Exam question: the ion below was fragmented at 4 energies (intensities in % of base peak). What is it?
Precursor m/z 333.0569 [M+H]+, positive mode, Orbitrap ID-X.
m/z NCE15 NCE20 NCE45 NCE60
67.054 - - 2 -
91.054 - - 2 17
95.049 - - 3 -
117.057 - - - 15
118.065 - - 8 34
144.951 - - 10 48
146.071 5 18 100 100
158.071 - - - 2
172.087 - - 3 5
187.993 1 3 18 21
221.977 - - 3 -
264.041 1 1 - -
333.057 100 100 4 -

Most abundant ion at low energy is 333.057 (C15H14ClN4OS+); at high energy it is 146.071 (C8H8N3+).
- Fragmentation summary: 187.993 C7H7ClNOS+; 146.071 C8H8N3+; 144.951 C5H2ClOS+
- What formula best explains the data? C15H13ClN4OS
- Deduced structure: O=C(NCCn1ccc(-c2ccncc2)n1)c1ccc(Cl)s1
